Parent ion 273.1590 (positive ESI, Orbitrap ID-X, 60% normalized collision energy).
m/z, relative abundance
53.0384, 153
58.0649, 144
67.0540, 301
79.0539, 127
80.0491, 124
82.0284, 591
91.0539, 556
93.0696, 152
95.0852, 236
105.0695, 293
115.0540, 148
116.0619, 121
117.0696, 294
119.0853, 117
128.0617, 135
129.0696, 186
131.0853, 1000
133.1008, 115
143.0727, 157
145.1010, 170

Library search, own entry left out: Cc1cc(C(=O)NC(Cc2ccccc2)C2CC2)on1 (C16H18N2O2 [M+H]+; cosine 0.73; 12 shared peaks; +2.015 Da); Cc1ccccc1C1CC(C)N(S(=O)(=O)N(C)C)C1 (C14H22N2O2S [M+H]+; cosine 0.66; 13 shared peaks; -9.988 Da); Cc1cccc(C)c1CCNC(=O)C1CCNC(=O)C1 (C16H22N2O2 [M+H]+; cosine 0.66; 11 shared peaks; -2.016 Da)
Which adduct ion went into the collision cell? [M+H-H2O]+
Chemical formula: C16H22N2O3
Which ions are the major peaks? 91.0539 C7H7+; 82.0284 C4H4NO+; 67.0540 C5H7+
Class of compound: Fatty amides
Give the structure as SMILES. CC(=CC=CC=CCc1cnco1)C(O)C(C)(C)C(N)=O
Which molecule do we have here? Phthoxazolin
Organisms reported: Streptomyces avermitilis, Streptomyces albus
